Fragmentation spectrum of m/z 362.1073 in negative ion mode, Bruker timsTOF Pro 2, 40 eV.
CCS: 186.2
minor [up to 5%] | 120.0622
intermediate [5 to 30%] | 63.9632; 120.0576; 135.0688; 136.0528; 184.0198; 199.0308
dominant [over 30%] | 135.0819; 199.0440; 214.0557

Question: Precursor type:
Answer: [M-H]-
Question: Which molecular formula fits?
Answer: C18H21NO5S
Question: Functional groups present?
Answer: carboxylic acid; methoxy; sulfonamide; benzene ring
Question: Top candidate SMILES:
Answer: COc1ccc(S(=O)(=O)NC(Cc2ccccc2)C(=O)O)c(C)c1C
